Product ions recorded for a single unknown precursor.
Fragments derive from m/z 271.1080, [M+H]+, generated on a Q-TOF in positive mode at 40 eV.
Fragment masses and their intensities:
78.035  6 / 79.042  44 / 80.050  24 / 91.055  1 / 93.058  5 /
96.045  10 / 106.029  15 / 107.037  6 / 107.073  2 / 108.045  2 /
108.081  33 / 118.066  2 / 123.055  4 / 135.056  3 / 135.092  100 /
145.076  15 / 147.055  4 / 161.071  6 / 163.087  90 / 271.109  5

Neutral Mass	270.1004
Precursor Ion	C15H15N2O3+
Fragments	163.087 C9H11N2O+, 135.092 C8H11N2+, 108.081 C7H10N+, 80.050 C5H6N+, 79.042 C5H5N+
Formula	C15H14N2O3
Rdbe	10
Groups	amide; benzene ring; pyridine
Name	N-[(2,3-dihydro-1,4-benzodioxin-2-yl)methyl]pyridine-4-carboxamide
Smiles	O=C(NCC1COc2ccccc2O1)c1ccncc1
